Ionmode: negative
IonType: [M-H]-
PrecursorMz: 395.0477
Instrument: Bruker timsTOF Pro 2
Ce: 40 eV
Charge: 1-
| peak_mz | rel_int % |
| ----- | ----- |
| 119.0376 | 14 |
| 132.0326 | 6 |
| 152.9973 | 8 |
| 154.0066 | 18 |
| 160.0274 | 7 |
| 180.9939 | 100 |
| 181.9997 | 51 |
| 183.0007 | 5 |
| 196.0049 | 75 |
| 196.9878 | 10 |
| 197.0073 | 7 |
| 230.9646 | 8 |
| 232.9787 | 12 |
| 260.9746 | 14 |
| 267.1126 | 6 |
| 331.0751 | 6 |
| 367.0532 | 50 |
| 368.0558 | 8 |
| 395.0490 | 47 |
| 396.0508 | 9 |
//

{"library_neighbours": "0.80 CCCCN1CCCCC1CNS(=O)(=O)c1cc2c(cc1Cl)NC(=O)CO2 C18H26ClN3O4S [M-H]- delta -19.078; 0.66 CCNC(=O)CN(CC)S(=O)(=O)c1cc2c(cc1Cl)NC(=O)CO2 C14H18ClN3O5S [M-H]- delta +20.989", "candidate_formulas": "C17H17ClN2O5S (+0.8 ppm), C11H21FO10S2 (-2.6 ppm), C14H14FN6O3PS (-5.0 ppm), C12H17N2O11P (-5.1 ppm), C18H15ClF2N2O2S (+9.8 ppm); 231 CHNOPSFCl formulas within 10 ppm", "formula": "C17H17ClN2O5S", "precursor_ion": "C17H16ClN2O5S-", "smiles": "C(NS(=O)(=O)c1cc2c(cc1Cl)NC(=O)CO2)c1ccc(C2CC2C)o1", "name": "6-chloro-N-{[5-(2-methylcyclopropyl)furan-2-yl]methyl}-3-oxo-3,4-dihydro-2H-1,4-benzoxazine-7-sulfonamide"}
